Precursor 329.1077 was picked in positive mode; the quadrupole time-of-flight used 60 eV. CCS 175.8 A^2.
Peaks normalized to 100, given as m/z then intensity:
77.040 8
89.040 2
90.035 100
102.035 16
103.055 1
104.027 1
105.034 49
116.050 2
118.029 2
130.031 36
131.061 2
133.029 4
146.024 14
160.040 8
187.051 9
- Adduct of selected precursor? [M+H]+
- Monoisotopic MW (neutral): 328.0994
- Write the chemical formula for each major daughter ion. 187.051 C10H7N2O2+, 105.034 C7H5O+, 102.035 C7H4N+, 90.035 C6H4N+
- Neutral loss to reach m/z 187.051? C6H10N2S
- Any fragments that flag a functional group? 105.034 = benzoyl
- State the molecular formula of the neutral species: C16H16N4O2S
- Give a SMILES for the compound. CCCc1csc(NC(=O)c2ccccc2-c2nnc(C)o2)n1
- Compound: 2-(5-methyl-1,3,4-oxadiazol-2-yl)-N-(4-propyl-1,3-thiazol-2-yl)benzamide
